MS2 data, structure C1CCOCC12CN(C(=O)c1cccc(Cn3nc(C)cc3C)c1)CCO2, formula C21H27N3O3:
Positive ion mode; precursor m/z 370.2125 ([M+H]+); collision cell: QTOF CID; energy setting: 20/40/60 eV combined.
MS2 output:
mz, I
370.213, 100
119.049, 56
91.054, 40
213.103, 28
97.065, 15
162.092, 6
185.108, 6
274.144, 6
